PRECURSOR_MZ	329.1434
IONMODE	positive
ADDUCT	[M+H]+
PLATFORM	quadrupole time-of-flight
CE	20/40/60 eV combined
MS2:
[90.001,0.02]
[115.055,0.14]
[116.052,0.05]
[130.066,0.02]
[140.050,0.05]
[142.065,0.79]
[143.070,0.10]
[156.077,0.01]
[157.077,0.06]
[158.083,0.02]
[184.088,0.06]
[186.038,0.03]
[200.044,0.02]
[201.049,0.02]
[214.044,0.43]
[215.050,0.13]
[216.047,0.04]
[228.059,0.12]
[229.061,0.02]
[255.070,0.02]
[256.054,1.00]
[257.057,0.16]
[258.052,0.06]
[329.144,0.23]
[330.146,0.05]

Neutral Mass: 328.1358
Formula: C17H20N4OS
Rdbe: 10
Groups: amide; thioether; benzene ring; pyridine
Smiles: CCC(C)NC(=O)CSc1nnc2cc(C)c3ccccc3n12
